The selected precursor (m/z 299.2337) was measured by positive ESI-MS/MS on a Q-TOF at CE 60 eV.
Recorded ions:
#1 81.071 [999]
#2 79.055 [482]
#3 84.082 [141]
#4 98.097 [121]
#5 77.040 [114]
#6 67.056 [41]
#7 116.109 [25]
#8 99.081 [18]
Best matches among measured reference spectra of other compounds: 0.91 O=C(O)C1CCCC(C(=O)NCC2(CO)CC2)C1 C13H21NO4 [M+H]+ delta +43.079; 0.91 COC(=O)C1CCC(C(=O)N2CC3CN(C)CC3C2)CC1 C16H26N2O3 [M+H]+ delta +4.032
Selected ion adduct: [M+H]+
Formulas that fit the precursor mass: C16H30N2O3 (+2.6 ppm), C14H27FN6 (-5.7 ppm), C16H30F4 (-6.5 ppm); 5 CHNOPSFCl formulas within 10 ppm
So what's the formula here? C16H30N2O3
Substructures: methoxy, urea
What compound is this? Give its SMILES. COC1CCC(NC(=O)NC2CCC(OC(C)C)CC2)C1
